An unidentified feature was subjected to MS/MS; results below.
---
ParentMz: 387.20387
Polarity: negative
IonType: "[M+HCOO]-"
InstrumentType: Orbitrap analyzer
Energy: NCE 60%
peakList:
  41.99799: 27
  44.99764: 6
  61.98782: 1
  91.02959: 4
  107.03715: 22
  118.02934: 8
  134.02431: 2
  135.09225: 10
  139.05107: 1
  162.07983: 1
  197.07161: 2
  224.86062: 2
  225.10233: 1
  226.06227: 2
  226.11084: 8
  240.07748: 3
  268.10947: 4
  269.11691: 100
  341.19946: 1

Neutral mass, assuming [M+HCOO]-: 387.20387 - 44.9982 = 342.2057 Da.
Mass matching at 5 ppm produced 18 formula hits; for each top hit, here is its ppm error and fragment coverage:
C19H26N4O2 +0.3 ppm, 99%
C14H27ClN8 +2.8 ppm, 92%
C14H26F4N4O +4.1 ppm, 76%
C12H23FN10O +4.8 ppm, 95%
For C19H26N4O2, m/z 341.19946 corresponds to C19H25N4O2-; C12H23FN10O offers no such fragment.
In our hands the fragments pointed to C19H26N4O2: +0.3 ppm, RDBE 9.
Candidate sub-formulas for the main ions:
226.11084 C14H14N2O-, loss of C6H13N2O3
135.09225 C8H11N2-, loss of C12H16N2O4
118.02934 C7H4NO-, loss of C13H23N3O3
91.02959 C5H3N2-, loss of C15H24N2O4
41.99799 CNO-, loss of C19H27N3O3; cyanate
Structural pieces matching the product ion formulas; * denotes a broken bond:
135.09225 *c1n[nH]c2c1CCCCC2
118.02934 *C(=O)Nc1ccc(*)cc1
Final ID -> CN(C)CCOc1ccc(NC(=O)c2n[nH]c3c2CCCCC3)cc1 | C19H26N4O2
